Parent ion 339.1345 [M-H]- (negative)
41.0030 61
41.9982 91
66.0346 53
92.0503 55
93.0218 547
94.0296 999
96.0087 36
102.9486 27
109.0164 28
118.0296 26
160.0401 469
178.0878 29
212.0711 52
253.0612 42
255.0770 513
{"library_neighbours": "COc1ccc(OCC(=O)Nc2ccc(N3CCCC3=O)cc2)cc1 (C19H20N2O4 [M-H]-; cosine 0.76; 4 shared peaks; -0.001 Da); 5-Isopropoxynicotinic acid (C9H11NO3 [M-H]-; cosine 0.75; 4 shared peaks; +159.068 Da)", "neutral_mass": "340.1423", "candidate_formulas": "C19H20N2O4 (-1.6 ppm), C10H19F3N8S (+3.6 ppm), C16H21FN2O5 (-4.9 ppm); 31 CHNOPSFCl formulas within 5 ppm", "formula": "C19H20N2O4", "smiles": "CC(=O)c1ccc(NC(=O)c2ccnc(OC3CCOCC3)c2)cc1", "instrument": "Orbitrap ID-X", "collision_energy": "NCE 60%"}
